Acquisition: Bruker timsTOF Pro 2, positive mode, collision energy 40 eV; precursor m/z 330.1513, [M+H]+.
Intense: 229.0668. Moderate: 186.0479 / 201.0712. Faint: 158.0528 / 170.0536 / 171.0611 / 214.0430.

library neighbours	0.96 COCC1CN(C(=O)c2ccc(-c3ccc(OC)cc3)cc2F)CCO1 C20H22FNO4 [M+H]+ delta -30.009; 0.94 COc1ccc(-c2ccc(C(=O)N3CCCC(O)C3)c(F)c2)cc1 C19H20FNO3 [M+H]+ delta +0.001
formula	C19H20FNO3
precursor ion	C19H21FNO3+
fragments	229.0668 C14H10FO2+, 214.0430 C13H7FO2+, 201.0712 C13H10FO+, 186.0479 C12H7FO+, 158.0528 C11H7F+
groups	amide, alcohol, methoxy, benzene ring, aryl fluoride
smiles	COc1ccc(-c2ccc(C(=O)NCC3(CO)CC3)c(F)c2)cc1
name	3-fluoro-N-{[1-(hydroxymethyl)cyclopropyl]methyl}-4'-methoxy-[1,1'-biphenyl]-4-carboxamide
